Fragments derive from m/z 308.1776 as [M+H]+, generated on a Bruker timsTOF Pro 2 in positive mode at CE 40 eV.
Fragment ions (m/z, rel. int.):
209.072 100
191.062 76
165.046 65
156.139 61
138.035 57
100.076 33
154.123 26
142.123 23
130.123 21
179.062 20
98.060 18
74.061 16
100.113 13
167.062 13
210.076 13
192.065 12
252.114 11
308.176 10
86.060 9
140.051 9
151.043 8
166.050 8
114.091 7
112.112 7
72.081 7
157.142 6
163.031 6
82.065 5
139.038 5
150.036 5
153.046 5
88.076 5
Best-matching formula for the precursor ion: C16H23FN3O2+
m/z 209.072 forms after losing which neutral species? C6H13N
Characteristic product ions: 100.076 = methylene-morpholinium
Molecular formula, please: C16H22FN3O2
Detected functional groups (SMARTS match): tertiary amine; aniline nitrogen; benzene ring; morpholine; aryl fluoride
What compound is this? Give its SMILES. CC(C)CN1CCOC(CNc2nc3cc(F)ccc3o2)C1
